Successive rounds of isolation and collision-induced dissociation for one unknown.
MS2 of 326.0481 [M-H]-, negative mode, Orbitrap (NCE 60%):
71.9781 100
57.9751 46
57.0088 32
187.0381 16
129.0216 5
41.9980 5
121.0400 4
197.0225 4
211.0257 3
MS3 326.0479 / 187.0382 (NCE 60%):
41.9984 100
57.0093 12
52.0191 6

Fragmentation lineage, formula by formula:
C12H13ClN5O2S-, minus C6H5NOS gives C6H8ClN4O-
Identify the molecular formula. C12H14ClN5O2S. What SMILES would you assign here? O=C(NNC(=S)NCc1ccco1)c1nn(C)c(C)c1Cl.
